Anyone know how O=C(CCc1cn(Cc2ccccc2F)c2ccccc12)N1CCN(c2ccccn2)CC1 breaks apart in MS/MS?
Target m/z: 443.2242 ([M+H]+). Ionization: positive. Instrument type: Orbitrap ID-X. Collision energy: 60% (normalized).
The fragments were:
91.0539 : 100 <C7H7+>; 148.0866 : 20 <C8H10N3+>; 158.0710 : 15 <C9H8N3+>; 160.0866 : 49 <C9H10N3+>; 161.0820 : 26; 170.0710 : 21 <C10H8N3+>; 187.0975 : 51; 203.1169 : 14 <C12H15N2O+>; 237.1132 : 17; 251.1289 : 33
